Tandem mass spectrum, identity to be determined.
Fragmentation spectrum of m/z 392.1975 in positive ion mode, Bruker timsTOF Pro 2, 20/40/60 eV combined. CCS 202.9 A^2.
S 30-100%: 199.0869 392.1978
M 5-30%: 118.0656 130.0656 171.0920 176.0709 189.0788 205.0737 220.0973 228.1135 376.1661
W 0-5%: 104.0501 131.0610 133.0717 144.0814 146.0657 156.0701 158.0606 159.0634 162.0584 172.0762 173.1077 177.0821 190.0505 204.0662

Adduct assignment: [M+H]+
Anyone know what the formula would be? C23H25N3O3
Elucidated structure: COc1cc2c(cc1OC)CN(C(=O)c1c(C)nn(-c3ccccc3)c1C)CC2
